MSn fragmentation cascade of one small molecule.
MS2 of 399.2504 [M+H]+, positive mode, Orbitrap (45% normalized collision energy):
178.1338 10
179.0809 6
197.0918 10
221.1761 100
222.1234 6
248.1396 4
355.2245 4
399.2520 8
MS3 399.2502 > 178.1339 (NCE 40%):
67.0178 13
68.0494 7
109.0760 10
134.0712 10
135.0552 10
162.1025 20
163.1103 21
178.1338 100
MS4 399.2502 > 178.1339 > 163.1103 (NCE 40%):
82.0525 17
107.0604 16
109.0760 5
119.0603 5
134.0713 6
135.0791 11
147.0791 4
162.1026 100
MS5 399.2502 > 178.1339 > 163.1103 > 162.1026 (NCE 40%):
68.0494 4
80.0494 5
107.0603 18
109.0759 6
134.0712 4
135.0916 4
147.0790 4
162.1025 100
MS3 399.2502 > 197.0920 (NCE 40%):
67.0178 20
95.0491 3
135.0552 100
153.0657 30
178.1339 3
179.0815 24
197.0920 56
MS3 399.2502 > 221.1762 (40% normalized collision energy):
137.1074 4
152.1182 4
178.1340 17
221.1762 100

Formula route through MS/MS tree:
C21H31N6O2+ -(C11H15N3O2)-> C10H16N3+ -(CH3)-> C9H13N3+ -(H)-> C9H12N3+
C21H31N6O2+ -(C9H10N2O2)-> C12H21N4+
Elemental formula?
C21H30N6O2
SMILES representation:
Cc1cc(N2CCN(C(=O)c3n[nH]c4c3CC(C)OC4C)CC2)nc(C(C)C)n1
